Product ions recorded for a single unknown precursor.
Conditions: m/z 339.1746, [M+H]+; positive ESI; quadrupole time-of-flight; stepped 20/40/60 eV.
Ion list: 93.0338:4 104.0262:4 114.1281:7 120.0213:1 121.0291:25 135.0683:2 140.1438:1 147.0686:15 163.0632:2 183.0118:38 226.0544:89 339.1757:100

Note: [M+H]+ assumed; M = 339.1746 - 1.0073 = 338.1673 Da.
Mass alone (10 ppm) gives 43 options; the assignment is C17H26N2O3S, error +2.7 ppm, RDBE 6.
With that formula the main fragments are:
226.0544 C10H12NO3S+, loss of C7H15N
183.0118 C8H7O3S+, loss of C9H20N2
147.0686 C9H9NO+, loss of C8H18NO2S
114.1281 C7H16N+, loss of C10H11NO3S
104.0262 C7H4O+, loss of C10H23N2O2S
Pieces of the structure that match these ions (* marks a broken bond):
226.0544 *CCNC(=O)c1ccc(S(C)(=O)=O)cc1
183.0118 *C(=O)c1ccc(S(C)(=O)=O)cc1
147.0686 *CCNC(=O)c1ccc(*)cc1
114.1281 *N1CCCCC1CC
The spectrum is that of N-[2-(2-ethylpiperidin-1-yl)ethyl]-4-methanesulfonylbenzamide, C17H26N2O3S, SMILES C1CCCN(CCNC(=O)c2ccc(S(C)(=O)=O)cc2)C1CC.
